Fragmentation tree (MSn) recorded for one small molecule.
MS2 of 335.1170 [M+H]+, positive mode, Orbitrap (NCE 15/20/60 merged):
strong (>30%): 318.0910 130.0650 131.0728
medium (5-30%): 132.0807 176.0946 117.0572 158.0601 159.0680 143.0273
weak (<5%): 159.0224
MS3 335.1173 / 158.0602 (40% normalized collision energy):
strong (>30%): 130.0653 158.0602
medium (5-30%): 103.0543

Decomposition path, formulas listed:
C15H19N4O3S+, minus C5H11N3O2S gives C10H8NO+
Question: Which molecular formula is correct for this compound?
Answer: C15H18N4O3S
Question: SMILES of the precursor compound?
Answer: CCn1cc(S(=O)(=O)N2CCCc3c(C(N)=O)cccc32)cn1
Question: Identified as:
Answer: 1-[(1-ethyl-1H-pyrazol-4-yl)sulfonyl]-1,2,3,4-tetrahydroquinoline-5-carboxamide
